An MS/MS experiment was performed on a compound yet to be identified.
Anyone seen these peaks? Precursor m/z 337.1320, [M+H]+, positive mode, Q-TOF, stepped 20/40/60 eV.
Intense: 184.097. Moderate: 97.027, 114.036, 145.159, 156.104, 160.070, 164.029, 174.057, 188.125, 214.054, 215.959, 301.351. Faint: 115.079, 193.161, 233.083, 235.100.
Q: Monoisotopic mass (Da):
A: 336.1241
Q: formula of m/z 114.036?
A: C8H4N+
Q: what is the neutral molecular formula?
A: C17H21ClN2O3
Q: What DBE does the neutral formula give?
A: 8
Q: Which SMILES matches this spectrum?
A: C1CCCN(CC(=O)N2Cc3ccc(Cl)cc3C2)C(=O)C1OC
